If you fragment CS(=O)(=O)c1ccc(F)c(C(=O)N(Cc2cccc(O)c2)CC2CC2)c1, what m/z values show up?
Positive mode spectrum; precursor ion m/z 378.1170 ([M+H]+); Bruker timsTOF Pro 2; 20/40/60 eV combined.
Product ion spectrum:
{"mz": [107.0500, 378.1178, 201.0024, 77.0397, 161.0968, 79.0552, 122.0170, 324.0712], "int": [1000, 380, 160, 128, 55, 49, 31, 28]}
